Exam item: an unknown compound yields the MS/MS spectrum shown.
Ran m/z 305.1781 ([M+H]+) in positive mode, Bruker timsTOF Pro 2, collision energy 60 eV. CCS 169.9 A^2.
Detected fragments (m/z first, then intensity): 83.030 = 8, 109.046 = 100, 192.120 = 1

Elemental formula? C16H21FN4O
Top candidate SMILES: COCc1n[nH]c(C2CCCCN2Cc2ccccc2F)n1
